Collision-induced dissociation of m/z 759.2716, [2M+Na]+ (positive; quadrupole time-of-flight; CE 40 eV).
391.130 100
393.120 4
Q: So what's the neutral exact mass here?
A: 368.1406
Q: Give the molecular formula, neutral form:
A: C17H24N2O5S
